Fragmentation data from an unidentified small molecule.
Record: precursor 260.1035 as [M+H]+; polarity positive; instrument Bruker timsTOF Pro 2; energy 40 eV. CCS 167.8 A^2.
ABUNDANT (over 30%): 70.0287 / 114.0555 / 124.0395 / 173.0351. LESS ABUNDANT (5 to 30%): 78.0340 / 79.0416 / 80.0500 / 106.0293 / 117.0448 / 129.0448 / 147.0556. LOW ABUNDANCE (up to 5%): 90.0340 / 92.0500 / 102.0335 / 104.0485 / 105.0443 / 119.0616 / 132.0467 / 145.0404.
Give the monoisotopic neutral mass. 259.0957. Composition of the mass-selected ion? C13H14N3O3+. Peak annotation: 173.0351 C9H5N2O2+, 147.0556 C8H7N2O+, 129.0448 C8H5N2+, 114.0555 C5H8NO2+, 70.0287 C3H4NO+. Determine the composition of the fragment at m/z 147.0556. C8H7N2O+. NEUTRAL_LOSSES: C4H9NO (morpholine) to 173.0351. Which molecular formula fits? C13H13N3O3. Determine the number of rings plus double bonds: 9. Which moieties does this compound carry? amide; pyridine; morpholine. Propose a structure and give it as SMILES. c1(C(=O)N2CCOCC2)cc(-c2cccnc2)on1.
